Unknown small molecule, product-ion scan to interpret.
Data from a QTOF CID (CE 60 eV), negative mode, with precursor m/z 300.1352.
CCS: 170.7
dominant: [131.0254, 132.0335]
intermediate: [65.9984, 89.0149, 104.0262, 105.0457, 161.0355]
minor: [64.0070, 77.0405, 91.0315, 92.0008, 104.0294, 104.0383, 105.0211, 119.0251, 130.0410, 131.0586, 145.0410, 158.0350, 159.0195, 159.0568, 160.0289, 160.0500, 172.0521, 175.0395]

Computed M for [M-H]-: 300.1352 + 1.0073 = 301.1425
31 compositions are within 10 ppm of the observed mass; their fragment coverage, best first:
C16H19N3O3 -0.5 ppm, 99%
C10H20N7O2P +2.9 ppm, 99%
C9H16FN9O2 +4.6 ppm, 98%
C9H19N9OS -2.8 ppm, 97%
C12H15N9O +8.4 ppm, 97%
Candidate C16H19N3O3 preferred (-0.5 ppm, RDBE 9); candidates such as C10H20N7O2P achieve the same coverage only with more heteroatom kinds.
Candidate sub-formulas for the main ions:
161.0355 C8H5N2O2-, loss of C8H13NO
159.0195 C8H3N2O2-, loss of C8H15NO
132.0335 C7H4N2O-, loss of C9H14NO2
131.0254 C7H3N2O-, loss of C9H15NO2
105.0457 C6H5N2-, loss of C10H13NO3
104.0262 C5H2N3-, loss of C11H16O3
65.9984 C3NO-, loss of C13H18N2O2
Q: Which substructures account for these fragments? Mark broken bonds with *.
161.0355 *C(=O)c1cc(-c2ccoc2)n[nH]1
159.0195 *C(=O)c1cc(-c2ccoc2)n[nH]1
132.0335 *c1cc(-c2ccoc2)n[nH]1
131.0254 *c1cc(-c2ccoc2)n[nH]1
Taken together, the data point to O=C(c1cc(-c2ccoc2)n[nH]1)N1CCOCC1C1CCC1 (C16H19N3O3).
